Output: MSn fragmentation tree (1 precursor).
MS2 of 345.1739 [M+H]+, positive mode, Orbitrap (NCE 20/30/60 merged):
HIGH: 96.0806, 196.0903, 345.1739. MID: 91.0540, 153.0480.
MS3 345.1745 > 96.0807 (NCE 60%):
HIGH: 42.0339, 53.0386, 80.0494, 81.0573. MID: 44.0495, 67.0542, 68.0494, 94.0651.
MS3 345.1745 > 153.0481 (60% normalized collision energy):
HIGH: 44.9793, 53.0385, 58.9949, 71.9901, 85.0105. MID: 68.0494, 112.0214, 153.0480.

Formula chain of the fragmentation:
C18H25N4OS+ -(C12H15N3OS)-> C6H10N+
C18H25N4OS+ -(C11H16N2O)-> C7H9N2S+
Chemical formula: C18H24N4OS
Resolved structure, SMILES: Cc1nnc(C2CCN(CC(=O)Nc3ccc(C)c(C)c3)CC2)s1
